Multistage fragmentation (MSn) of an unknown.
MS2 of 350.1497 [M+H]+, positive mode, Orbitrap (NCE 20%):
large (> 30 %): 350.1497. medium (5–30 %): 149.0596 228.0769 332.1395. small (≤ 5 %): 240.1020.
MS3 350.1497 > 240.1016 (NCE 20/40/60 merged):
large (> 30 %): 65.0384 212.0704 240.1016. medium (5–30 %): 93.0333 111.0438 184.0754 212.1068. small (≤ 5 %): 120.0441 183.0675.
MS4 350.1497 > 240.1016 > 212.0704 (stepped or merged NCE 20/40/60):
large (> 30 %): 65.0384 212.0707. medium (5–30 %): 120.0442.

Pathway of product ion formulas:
C20H20N3O3+ -(C5H6N2O)-> C15H14NO2+ -(C2H4)-> C13H10NO2+
FORMULA	C20H19N3O3
SMILES	c1(Oc2ccc(NC(=O)c3ccc(OCC)cc3)cc2)ccc(C)nn1
